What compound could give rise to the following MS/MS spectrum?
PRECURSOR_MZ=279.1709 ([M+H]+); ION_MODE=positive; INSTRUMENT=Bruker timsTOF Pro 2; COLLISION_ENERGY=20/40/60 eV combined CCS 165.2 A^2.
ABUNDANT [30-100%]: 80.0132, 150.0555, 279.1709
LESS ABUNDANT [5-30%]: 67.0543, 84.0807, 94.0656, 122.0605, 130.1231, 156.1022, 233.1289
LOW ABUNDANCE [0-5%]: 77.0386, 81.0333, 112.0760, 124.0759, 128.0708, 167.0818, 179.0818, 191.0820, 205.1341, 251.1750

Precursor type [M+H]+; M(neutral) = 279.1709 - 1.0073 = 278.1636 Da.
Only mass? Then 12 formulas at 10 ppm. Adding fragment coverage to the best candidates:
C8H22N8OS -0.4 ppm, 55%
C15H22N2O3 +2.1 ppm, 98%
C10H23ClN6O +5.2 ppm, 63%
Looks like C15H22N2O3 is the answer: fragments fit, +2.1 ppm, RDBE 6.
What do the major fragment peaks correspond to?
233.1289 C13H17N2O2+, loss of ethanol (C2H6O)
150.0555 C8H8NO2+, loss of C7H15NO
130.1231 C7H16NO+, loss of C8H7NO2
122.0605 C7H8NO+, loss of C8H15NO2
94.0656 C6H8N+, loss of C9H15NO3
84.0807 C5H10N+, loss of C10H13NO3
80.0132 C4H2NO+, loss of C11H21NO2
The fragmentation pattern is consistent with CCOCC1CCN(C(=O)c2onc3c2CCCC3)C1, formula C15H22N2O3.
